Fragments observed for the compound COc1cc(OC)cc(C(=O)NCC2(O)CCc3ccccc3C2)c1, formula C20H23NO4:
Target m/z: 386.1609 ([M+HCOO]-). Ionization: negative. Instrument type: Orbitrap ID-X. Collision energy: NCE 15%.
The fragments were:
- large (>30%): 44.998 / 340.155
- medium (5-30%): 318.018 / 322.145
- small (<5%): 386.162
